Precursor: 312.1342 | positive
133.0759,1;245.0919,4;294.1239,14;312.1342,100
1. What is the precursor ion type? [M+H]+
2. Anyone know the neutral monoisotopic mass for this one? 311.1270
3. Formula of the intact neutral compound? C17H17N3O3
4. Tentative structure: Cc1cc(C(=O)Nc2ccc3c(c2)OCCO3)nc(C2CC2)n1
5. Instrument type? Orbitrap ID-X
6. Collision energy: NCE 20%
